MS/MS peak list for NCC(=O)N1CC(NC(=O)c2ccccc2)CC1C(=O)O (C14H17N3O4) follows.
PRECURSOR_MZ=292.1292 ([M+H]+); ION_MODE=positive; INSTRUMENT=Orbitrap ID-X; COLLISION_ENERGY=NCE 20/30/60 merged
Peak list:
mzs: [68.049,77.038,85.076,95.049,105.033,114.055,122.060,125.071,131.081,189.102,235.108,292.130]
intensities: [24,2,7,11,100,10,8,2,4,4,91,15]
